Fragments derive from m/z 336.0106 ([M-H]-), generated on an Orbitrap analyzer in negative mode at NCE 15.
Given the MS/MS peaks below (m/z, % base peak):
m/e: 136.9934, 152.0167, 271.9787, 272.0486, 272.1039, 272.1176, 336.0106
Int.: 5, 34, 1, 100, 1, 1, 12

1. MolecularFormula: C13H11N3O4S2
2. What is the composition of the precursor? C13H10N3O4S2-
3. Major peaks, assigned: 272.0486 C13H10N3O2S-; 152.0167 C7H6NOS-; 136.9934 C6H3NOS-
4. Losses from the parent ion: O2S (sulfur dioxide) to 272.0486
5. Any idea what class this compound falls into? Carboxylic acids and derivatives / Amino acids, peptides, and analogues
6. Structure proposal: CN1C(C(=O)Nc2ccccn2)=C(O)c2sccc2S1(=O)=O
7. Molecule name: tenoxicam
